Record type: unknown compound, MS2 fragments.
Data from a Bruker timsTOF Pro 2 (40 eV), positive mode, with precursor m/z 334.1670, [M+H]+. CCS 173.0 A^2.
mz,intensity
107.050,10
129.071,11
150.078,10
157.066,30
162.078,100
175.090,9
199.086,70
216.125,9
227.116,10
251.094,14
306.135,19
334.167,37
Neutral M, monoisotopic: 333.1590. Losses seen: C2H4 (ethylene) to 306.135. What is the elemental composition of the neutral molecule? C19H19N5O. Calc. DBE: 13. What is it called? 1'-{1-methyl-1H-pyrazolo[3,4-d]pyrimidin-4-yl}spiro[chromene-2,3'-piperidine]. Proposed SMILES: C1CCC2(C=Cc3ccccc3O2)CN1c1ncnc2c1cnn2C.
